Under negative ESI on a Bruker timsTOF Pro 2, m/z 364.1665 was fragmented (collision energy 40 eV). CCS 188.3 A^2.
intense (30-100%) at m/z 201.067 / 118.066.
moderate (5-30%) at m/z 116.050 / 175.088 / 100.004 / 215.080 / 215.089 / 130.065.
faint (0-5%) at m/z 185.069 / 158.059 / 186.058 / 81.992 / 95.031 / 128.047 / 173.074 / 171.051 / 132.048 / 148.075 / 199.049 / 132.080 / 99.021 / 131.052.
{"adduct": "[M-H]-", "formula": "C21H23N3O3", "name": "N-{2-[3-(hydroxymethyl)-2,3-dihydro-1H-indol-1-yl]-2-oxoethyl}-1,2,3,4-tetrahydroisoquinoline-2-carboxamide", "smiles": "O=C(NCC(=O)N1CC(CO)c2ccccc21)N1CCc2ccccc2C1"}
